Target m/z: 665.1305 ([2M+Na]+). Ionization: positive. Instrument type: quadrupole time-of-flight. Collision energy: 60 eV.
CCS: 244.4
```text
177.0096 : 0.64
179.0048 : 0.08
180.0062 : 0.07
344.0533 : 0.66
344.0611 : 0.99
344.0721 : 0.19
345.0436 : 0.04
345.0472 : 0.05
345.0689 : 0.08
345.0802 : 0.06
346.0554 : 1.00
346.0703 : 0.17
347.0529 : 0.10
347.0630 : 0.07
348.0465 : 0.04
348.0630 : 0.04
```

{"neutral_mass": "321.0703", "formula": "C15H16ClN3OS", "precursor_ion": "C30H32Cl2N6NaO2S2+", "smiles": "Cc1cnc(CNC(=O)N2CCc3cc(Cl)ccc3C2)s1"}
